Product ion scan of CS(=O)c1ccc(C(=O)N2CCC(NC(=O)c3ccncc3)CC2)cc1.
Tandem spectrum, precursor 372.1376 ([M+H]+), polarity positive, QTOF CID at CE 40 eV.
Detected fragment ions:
357.1151:17[C18H19N3O3S+] 235.0672:8[C12H13NO2S+] 167.0173:81[C8H7O2S+] 151.9937:100 139.0221:3[C7H7OS+] 123.9988:6 121.0294:43 120.0216:13 111.0271:4[C6H7S+] 104.0267:3 93.0339:2[C6H5O+] 92.0265:3
